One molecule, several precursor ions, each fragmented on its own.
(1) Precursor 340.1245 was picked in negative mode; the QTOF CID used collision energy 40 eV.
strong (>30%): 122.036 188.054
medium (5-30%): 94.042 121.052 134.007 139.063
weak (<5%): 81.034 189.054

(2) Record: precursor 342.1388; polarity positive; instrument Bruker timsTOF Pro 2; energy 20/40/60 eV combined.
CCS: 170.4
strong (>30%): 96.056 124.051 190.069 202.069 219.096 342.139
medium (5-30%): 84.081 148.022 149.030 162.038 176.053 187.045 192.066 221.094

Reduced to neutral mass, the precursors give 341.1318 from 340.1245 as [M-H]-; 341.1315 from 342.1388 as [M+H]+.
formula: C17H19N5OS
fragments: from the [M-H]- precursor, 188.054 C11H10NS-, 139.063 C5H7N4O-, 122.036 C5H4N3O-, 121.052 C5H5N4-, 94.042 C4H4N3-
smiles: O=C(CCc1nnc[nH]1)N1CCCC(c2nc3ccccc3s2)C1
